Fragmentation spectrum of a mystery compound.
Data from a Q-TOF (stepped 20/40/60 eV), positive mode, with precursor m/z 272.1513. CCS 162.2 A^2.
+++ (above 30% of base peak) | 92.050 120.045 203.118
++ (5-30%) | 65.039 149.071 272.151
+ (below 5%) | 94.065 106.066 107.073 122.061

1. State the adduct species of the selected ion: [M+H]+
2. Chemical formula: C14H17N5O
3. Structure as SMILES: Cc1cncc(C(=O)N2CCCC(n3ccnn3)C2)c1
4. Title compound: 3-methyl-5-[3-(1H-1,2,3-triazol-1-yl)piperidine-1-carbonyl]pyridine
